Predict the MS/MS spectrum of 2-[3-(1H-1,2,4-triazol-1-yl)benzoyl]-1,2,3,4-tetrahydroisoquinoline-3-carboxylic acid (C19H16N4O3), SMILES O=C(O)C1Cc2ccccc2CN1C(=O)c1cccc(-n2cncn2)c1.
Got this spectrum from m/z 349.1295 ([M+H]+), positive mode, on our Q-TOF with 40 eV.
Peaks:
m/z 190.0613 I 100.0 | m/z 145.0400 I 47.8 | m/z 172.0510 I 30.4 | m/z 144.0560 I 26.3 | m/z 132.0812 I 13.5 | m/z 117.0452 I 12.3 | m/z 305.1402 I 11.7 | m/z 201.0777 I 10.3
